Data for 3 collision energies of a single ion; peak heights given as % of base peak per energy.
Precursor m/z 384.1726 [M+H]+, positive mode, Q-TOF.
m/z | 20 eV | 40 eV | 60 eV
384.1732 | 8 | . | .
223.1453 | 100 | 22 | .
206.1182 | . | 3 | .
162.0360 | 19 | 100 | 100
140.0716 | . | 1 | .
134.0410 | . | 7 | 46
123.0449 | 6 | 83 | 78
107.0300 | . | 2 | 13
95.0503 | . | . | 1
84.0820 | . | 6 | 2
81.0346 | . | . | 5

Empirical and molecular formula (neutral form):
C21H22FN3O3
Any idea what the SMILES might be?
Cc1cc(C(=O)NC2CCN(C(=O)c3c[nH]c4cc(F)ccc34)CC2)c(C)o1
